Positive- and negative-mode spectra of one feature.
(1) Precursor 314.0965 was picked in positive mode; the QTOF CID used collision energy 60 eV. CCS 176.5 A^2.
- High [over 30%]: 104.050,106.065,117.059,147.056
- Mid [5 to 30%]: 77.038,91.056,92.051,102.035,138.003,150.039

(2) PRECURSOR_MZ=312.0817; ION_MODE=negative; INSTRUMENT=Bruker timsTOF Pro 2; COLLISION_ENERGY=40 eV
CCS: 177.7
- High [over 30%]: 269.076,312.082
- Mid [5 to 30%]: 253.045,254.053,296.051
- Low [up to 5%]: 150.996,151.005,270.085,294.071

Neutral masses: 313.0892 from 314.0965 as [M+H]+, 313.0890 from 312.0817 as [M-H]-.
- What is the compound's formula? C16H15N3O2S
- Determine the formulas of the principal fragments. from the [M+H]+ precursor, 104.050 C7H6N+, 102.035 C7H4N+, 92.051 C6H6N+, 77.038 C6H5+
- Library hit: 3-[4-oxo-5-(propan-2-yl)-3H,4H-thieno[2,3-d]pyrimidin-2-yl]benzamide
- Structure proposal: CC(C)c1csc2nc(-c3cccc(C(N)=O)c3)[nH]c(=O)c12
